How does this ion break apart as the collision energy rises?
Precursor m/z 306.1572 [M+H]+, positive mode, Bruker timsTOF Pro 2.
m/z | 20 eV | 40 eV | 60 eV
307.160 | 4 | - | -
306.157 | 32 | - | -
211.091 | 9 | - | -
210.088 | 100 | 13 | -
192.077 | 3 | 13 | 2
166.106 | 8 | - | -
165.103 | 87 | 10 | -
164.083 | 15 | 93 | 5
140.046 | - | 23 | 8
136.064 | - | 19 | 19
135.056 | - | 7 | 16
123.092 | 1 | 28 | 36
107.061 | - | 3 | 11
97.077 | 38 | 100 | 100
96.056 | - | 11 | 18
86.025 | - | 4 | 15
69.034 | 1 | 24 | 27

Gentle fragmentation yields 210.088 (C9H12N3O3+) as the main ion, while stronger fragmentation makes 97.077 (C5H9N2+) the main ion.
- Label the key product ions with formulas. 210.088 C9H12N3O3+, 192.077 C9H10N3O2+, 165.103 C9H13N2O+, 164.083 C8H10N3O+, 140.046 C5H6N3O2+, 135.056 C7H7N2O+, 123.092 C7H11N2+, 107.061 C6H7N2+
- Give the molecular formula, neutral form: C14H19N5O3
- Propose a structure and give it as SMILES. Cc1cc(C)n(C(C)CC(=O)Nc2cnn(CC(=O)O)c2)n1
